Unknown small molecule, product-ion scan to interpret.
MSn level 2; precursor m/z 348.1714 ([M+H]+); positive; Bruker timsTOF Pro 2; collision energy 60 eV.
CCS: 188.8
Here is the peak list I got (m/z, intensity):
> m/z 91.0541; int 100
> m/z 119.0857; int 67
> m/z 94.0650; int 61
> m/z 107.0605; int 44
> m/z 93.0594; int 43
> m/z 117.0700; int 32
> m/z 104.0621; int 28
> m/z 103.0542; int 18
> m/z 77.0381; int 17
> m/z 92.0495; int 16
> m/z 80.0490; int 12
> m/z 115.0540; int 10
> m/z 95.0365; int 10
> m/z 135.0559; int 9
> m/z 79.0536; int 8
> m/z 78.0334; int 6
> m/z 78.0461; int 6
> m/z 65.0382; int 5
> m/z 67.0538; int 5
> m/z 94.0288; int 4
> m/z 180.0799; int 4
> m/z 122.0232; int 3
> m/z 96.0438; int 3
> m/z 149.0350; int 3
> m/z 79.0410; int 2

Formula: C21H21N3O2
Smiles: CCc1ccc(CN(Cc2cccnc2)C(=O)c2cc[nH]c(=O)c2)cc1
